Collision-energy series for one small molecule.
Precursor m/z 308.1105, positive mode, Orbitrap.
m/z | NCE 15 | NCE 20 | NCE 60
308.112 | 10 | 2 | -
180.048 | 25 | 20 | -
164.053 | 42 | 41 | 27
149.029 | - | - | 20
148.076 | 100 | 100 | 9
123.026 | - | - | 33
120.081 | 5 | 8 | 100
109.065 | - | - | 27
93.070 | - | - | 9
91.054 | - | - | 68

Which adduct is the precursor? [M+H]+
Annotated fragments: 180.048 C9H10NOS+; 164.053 C9H10NS+; 149.029 C8H7NS+; 120.081 C8H10N+; 91.054 C7H7+
Chemical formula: C19H17NOS
Best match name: tolnaftate
SMILES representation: Cc1cccc(N(C)C(=S)Oc2ccc3ccccc3c2)c1
